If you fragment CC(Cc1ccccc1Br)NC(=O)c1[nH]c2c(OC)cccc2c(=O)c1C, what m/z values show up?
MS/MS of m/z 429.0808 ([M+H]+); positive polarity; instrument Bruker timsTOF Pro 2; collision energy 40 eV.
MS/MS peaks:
moz=188.072; int=1.00; assignment=C11H10NO2+ / moz=168.966; int=0.24; assignment=C7H6Br+ / moz=215.082; int=0.16; assignment=C12H11N2O2+ / moz=160.077; int=0.05; assignment=C10H10NO+ / moz=117.071; int=0.05; assignment=C9H9+ / moz=233.090; int=0.03 / moz=132.081; int=0.03; assignment=C9H10N+
CCS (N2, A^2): 186.8
